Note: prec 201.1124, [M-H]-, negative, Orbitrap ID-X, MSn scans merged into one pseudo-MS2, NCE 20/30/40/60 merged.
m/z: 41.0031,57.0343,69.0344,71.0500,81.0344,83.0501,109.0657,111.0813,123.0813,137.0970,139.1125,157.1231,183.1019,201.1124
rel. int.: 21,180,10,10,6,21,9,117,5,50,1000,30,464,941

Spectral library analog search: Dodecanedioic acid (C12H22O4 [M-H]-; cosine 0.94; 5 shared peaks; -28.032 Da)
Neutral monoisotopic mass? 202.1205
Which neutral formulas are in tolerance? C11H19FS (+2.6 ppm), C10H18O4 (-4.1 ppm)
Molecular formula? C10H18O4
Can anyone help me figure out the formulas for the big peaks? 183.1019 C10H15O3-; 139.1125 C9H15O-; 137.0970 C9H13O-; 111.0813 C7H11O-; 57.0343 C3H5O-
What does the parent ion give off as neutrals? H2O (water) to 183.1019
Compound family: Fatty acids and conjugates
Does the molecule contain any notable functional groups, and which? carboxylic acid, long alkyl chain
Connectivity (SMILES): O=C(O)CCCCCCCCC(=O)O
Chemical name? sebacic acid
